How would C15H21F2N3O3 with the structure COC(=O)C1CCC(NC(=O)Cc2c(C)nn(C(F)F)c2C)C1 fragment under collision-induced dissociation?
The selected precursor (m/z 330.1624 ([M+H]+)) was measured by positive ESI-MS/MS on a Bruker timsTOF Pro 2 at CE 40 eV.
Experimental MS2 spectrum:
109.077(0.27) / 112.076(0.27) C6H10NO+ / 137.071(0.03) C7H9N2O+ / 139.067(0.02) / 144.102(0.03) C7H14NO2+ / 159.074(1.00) C7H9F2N2+ / 167.062(0.03) C8H8FN2O+ / 187.069(0.28) C8H9F2N2O+
CCS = 175.6
